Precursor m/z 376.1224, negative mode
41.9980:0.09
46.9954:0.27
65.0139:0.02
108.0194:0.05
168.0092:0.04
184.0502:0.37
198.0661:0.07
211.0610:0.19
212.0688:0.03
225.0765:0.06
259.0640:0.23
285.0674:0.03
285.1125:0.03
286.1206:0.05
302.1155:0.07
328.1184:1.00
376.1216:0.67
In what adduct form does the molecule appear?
[M-H]-
Which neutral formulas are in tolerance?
C15H19F4N5S (-0.1 ppm), C12H23N7O3S2 (-1.9 ppm), C20H19N5OS (-3.6 ppm); 51 CHNOPSFCl formulas within 5 ppm
What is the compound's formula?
C20H19N5OS
Can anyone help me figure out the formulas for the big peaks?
328.1184 C19H14N5O-, 286.1206 C18H14N4-, 285.1125 C18H13N4-, 225.0765 C12H9N4O-, 46.9954 CH3S-
Which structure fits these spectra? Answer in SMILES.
CSc1nn(Cc2ccccc2)c(N)c1-c1nc(-c2cccc(C)c2)no1
Instrument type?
Orbitrap ID-X
Energy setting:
NCE 20
